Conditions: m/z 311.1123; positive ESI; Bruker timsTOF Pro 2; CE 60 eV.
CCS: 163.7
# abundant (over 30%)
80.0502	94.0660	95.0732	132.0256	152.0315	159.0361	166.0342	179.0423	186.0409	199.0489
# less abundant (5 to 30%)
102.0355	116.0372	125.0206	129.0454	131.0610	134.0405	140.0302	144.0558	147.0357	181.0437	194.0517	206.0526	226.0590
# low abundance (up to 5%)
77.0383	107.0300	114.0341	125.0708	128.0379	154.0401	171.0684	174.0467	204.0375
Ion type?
[M+H]+
Monoisotopic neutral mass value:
310.1041
Candidate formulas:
C14H13F3N4O (+2.8 ppm), C16H22O2S2 (-3.5 ppm), C14H21F3S2 (+4.3 ppm), C11H20ClFN4OS (+6.4 ppm); 46 CHNOPSFCl formulas within 10 ppm
Which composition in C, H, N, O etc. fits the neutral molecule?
C14H13F3N4O
Which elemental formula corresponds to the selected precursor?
C14H14F3N4O+
Do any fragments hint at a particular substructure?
77.0383 = phenyl
Tentative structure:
CC(C)c1nc(Cn2c(C(F)(F)F)nc3ccccc32)no1
